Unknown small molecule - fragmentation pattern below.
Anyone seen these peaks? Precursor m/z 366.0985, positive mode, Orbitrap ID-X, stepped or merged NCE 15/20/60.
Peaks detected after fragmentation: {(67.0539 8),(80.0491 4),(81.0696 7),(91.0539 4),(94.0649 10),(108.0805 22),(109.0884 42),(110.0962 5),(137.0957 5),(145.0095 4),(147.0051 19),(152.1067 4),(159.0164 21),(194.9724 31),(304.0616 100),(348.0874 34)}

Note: [M+H]+ assumed; M = 366.0985 - 1.0073 = 365.0912 Da.
Of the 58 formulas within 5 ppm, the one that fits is C15H18F3NO4S (+1.0 ppm, RDBE 6).
Product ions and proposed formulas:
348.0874 C15H17F3NO3S+, loss of water (H2O)
304.0616 C13H13F3NO2S+, loss of C2H6O2
194.9724 C6H2F3O2S+, loss of C9H17NO2
109.0884 C7H11N+, loss of C8H8F3O4S
108.0805 C7H10N+, loss of C8H9F3O4S
Correct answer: CC(CC(=O)O)C1CCCN(S(=O)(=O)c2ccc(F)c(F)c2F)C1 with formula C15H18F3NO4S
